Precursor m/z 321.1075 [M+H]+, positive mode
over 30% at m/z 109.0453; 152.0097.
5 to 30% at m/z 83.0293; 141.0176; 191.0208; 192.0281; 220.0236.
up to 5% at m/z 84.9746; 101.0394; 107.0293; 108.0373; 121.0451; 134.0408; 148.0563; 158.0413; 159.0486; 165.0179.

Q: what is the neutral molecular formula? C16H17FN2O2S
Interpreted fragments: 220.0236 C11H7FNOS+, 192.0281 C10H7FNS+, 191.0208 C10H6FNS+, 109.0453 C7H6F+
Which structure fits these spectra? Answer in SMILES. COCC1CCN1C(=O)c1csc(Cc2ccccc2F)n1
Instrument: Bruker timsTOF Pro 2
Which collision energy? 60 eV
Collision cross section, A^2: 172.0
